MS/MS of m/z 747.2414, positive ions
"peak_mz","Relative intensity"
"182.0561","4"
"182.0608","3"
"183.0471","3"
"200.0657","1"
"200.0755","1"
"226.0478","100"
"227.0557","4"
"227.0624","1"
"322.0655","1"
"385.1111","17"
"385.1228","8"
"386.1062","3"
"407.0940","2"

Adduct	[2M+Na]+
Neutral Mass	362.1267
Formula	C21H18N2O4
Smiles	O=C(O)C1Cc2ccccc2CN1C(=O)Cc1coc(-c2ccccc2)n1
Instrument	Bruker timsTOF Pro 2
Collision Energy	60 eV
Ccs	259.3
